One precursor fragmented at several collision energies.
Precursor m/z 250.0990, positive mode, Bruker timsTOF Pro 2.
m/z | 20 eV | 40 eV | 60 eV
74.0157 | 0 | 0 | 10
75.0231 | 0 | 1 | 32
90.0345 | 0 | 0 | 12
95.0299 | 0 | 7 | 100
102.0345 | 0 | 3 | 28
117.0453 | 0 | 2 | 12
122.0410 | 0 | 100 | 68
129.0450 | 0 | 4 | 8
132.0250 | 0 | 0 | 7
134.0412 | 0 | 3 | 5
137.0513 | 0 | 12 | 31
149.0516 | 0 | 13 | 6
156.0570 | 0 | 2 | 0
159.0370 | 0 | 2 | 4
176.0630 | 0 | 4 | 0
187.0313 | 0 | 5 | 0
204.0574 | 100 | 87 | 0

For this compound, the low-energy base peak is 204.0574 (C10H7FN3O+) and the high-energy base peak is 95.0299 (C6H4F+).
Q: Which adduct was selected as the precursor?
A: [M+H]+
Q: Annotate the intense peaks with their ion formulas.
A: 204.0574 C10H7FN3O+; 95.0299 C6H4F+; 75.0231 C6H3+
Q: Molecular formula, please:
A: C12H12FN3O2
Q: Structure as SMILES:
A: CCOC(=O)c1ncn(-c2ccccc2F)c1N
